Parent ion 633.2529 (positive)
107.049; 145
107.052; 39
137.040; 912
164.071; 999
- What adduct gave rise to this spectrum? [2M+H]+
- Molecular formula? C17H17FN2O3
- How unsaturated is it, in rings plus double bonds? 10
- Resolved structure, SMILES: Cc1cc(C(=O)NCc2cccc(OCC(N)=O)c2)ccc1F
- Name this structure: N-{[3-(carbamoylmethoxy)phenyl]methyl}-4-fluoro-3-methylbenzamide
- Which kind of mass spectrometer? Bruker timsTOF Pro 2
- Energy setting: 60 eV
- Collision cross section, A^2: 239.0
